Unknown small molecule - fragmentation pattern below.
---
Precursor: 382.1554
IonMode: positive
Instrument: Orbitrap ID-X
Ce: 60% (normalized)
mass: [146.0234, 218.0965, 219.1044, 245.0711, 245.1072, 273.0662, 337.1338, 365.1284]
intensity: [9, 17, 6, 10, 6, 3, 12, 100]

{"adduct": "[M+H]+", "formula": "C24H19N3O2", "smiles": "c1cccc2nc(-c3ccc(C)cc3)cc(C(=O)Nc3ccccc3C(N)=O)c12", "name": "N-(2-carbamoylphenyl)-2-(4-methylphenyl)quinoline-4-carboxamide"}
